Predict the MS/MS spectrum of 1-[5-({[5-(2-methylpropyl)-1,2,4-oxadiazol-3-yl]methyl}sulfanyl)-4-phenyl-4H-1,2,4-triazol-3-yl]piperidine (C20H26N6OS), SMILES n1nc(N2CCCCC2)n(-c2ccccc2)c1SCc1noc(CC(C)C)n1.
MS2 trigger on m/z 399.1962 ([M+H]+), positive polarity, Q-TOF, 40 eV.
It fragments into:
{"m_z": [399.1980,286.1018,261.1170,260.1096,259.1023,231.0712,187.1238,184.0912,183.0637,169.0551,138.1036,128.0534],
 "RelativeIntensity": [49,12,84,100,17,45,29,12,15,14,8,15]}
CCS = 197.6
